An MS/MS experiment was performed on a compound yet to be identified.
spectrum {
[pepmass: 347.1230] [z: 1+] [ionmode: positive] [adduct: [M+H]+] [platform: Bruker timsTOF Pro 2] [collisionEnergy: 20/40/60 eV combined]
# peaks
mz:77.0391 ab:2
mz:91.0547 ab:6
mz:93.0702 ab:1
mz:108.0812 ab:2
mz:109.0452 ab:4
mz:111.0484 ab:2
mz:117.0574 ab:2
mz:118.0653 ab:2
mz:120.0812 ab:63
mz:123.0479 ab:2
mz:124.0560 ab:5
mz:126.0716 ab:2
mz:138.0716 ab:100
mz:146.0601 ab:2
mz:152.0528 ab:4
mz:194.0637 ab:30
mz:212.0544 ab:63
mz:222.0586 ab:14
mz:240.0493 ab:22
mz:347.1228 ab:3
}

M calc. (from [M+H]+): 347.1230 - 1.0073 = 346.1157 Da
formula_candidates=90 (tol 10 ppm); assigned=C18H19FN2O2S; error=+1.7 ppm; rdbe=10
Diagnostic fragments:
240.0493 C11H11FNO2S+, loss of C7H9N
222.0586 C11H12NO2S+, loss of C7H8FN
212.0544 C10H11FNOS+, loss of C8H9NO
194.0637 C10H12NOS+, loss of C8H8FNO
138.0716 C8H9FN+, loss of C10H11NO2S
120.0812 C8H10N+, loss of C10H10FNO2S
91.0547 C7H7+, loss of C11H13FN2O2S
The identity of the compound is Cc1ccc(NC(=O)CSCC(=O)N(C)c2ccccc2F)cc1, formula C18H19FN2O2S.
